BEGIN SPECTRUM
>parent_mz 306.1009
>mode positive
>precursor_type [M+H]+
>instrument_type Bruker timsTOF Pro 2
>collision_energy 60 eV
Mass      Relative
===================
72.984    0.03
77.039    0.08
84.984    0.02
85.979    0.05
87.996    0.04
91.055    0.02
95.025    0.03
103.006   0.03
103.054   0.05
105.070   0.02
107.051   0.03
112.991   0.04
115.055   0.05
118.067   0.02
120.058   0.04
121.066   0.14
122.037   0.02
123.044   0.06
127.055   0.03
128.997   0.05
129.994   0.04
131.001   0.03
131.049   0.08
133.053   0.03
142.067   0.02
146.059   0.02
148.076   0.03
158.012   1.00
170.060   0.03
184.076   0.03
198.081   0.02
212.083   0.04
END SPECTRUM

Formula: C15H16ClN3O2
Fragments: 158.012 C5H5ClN3O+, 121.066 C8H9O+, 77.039 C6H5+
Diagnostic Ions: 77.039 = phenyl
Smiles: CCOc1ccc2c(c1)CN(c1cn[nH]c(=O)c1Cl)CC2
